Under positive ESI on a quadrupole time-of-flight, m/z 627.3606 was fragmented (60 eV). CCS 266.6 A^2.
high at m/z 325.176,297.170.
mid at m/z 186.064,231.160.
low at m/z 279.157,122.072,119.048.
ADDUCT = [2M+Na]+
NEUTRAL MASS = 302.1855
FORMULA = C15H22N6O
FRAGMENTS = 325.176 C15H22N6NaO+; 186.064 C8H9N3NaO+
SMILES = Cc1c(C(=O)N2CC(C)(C)CC2C)nnn1-c1ccn(C)n1
